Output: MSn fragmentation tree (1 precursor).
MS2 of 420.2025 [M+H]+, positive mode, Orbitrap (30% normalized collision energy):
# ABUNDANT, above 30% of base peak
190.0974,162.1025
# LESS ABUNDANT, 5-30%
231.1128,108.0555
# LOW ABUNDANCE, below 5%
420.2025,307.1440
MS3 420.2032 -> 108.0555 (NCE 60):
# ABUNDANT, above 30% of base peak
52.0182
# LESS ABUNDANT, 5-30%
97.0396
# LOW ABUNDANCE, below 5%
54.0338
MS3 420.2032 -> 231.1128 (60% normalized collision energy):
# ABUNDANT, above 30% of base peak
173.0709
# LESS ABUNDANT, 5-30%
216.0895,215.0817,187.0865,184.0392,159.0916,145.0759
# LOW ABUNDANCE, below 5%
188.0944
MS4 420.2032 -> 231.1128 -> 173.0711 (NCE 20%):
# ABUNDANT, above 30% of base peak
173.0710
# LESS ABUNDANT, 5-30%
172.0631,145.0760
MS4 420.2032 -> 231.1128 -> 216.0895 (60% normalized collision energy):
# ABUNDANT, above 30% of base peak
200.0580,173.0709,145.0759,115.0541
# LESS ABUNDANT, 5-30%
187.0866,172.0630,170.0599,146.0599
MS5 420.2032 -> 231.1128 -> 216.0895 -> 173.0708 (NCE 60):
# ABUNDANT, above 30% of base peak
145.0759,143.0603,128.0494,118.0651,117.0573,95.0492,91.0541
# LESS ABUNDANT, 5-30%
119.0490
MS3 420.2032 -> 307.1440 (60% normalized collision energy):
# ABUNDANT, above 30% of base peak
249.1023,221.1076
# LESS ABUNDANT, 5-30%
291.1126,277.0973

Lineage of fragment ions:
C23H26N5O3+ -(C18H20N2O3)-> C5H6N3+
C23H26N5O3+ -(C10H11N3O)-> C13H15N2O2+ -(C3H6O)-> C10H9N2O+
C23H26N5O3+ -(C10H11N3O)-> C13H15N2O2+ -(CH3)-> C12H12N2O2+ -(C2H3O)-> C10H9N2O+
C23H26N5O3+ -(C4H7N3O)-> C19H19N2O2+
1. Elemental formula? C23H25N5O3
2. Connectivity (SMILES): COc1cc(OC)cc(-c2cccc(NC(=O)C3CCN(c4cnccn4)CC3)n2)c1
